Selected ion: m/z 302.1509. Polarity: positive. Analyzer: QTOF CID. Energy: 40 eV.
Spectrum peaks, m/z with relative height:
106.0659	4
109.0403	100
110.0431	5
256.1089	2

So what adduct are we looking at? [M+H]+. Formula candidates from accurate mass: C10H25Cl2N5O (0.0 ppm), C14H24NO4P (-2.2 ppm), C16H19N3O3 (+3.3 ppm), C14H16FN7 (-5.0 ppm), C16H22ClF2N (+9.1 ppm); 30 CHNOPSFCl formulas within 10 ppm. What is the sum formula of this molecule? C16H19N3O3. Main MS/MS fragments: 109.0403 C5H5N2O+; 106.0659 C7H8N+. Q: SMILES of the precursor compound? c1cc(CCC(=O)OCC)ccc1NC(=O)c1cc(C)n[nH]1.
